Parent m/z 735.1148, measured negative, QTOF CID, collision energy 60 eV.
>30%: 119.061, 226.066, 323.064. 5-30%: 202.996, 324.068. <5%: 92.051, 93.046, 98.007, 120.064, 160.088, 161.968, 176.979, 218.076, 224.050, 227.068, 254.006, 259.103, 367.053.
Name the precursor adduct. [2M-H]-
Composition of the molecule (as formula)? C14H16N4O4S2
Which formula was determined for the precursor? C28H31N8O8S4-
MS2 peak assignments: 323.064 C13H15N4O2S2-; 160.088 C9H10N3-; 119.061 C7H7N2-
Groups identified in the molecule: carboxylic acid, sulfonamide, pyridine, piperazine, thiazole
Structure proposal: n1cccc(C(=O)O)c1N1CCN(S(=O)(=O)c2csc(C)n2)CC1
